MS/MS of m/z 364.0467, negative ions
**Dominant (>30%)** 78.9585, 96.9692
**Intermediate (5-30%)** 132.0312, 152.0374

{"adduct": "[M-H]-", "neutral_mass": "365.0537", "formula": "C10H13FN5O7P", "fragments": "152.0374 C5H3FN5-; 96.9692 H2O4P-; 78.9585 O3P-", "class": "Nucleosides, nucleotides, and analogues > Purine nucleotides > Purine ribonucleotides", "smiles": "Nc1nc(F)nc2c1ncn2C1OC(COP(=O)(O)O)C(O)C1O", "name": "fludarabine phosphate", "instrument": "Orbitrap ID-X", "collision_energy": "NCE 60"}
